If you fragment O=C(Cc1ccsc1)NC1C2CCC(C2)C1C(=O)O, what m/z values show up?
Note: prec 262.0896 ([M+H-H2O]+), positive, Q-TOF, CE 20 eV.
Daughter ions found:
mass/charge	72.044	93.033	121.065	125.005	138.092	142.031	196.046	262.091
Relative intensity	3	6	100	2	81	2	2	34
assignment	C3H6NO+	C6H5O+	C8H9O+	C6H5OS+	C8H12NO+	C6H8NOS+	-	C14H16NO2S+
